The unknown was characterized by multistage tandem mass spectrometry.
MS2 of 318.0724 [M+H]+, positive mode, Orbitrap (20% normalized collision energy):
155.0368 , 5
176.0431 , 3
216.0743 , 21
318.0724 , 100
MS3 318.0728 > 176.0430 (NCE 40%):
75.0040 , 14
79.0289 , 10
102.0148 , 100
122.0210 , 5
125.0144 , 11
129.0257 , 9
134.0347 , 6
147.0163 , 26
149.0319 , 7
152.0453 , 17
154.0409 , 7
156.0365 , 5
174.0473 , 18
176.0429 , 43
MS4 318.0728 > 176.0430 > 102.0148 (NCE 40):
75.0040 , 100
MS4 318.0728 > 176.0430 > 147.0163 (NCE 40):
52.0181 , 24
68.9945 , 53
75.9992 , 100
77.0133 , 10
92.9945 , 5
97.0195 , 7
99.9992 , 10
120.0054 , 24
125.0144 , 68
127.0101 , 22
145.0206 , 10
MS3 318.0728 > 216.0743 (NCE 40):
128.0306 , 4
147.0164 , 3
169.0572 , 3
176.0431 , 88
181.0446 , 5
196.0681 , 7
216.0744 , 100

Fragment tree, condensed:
C12H12ClF3N5+ -(C6H7ClN2)-> C6H5F3N3+ -(CH3N)-> C5H2F3N2+
C12H12ClF3N5+ -(C3H3ClN2)-> C9H9F3N3+
Formula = C12H11ClF3N5
Smiles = FC(F)(F)c1cc(N2CC(Cn3cc(Cl)cn3)C2)ncn1
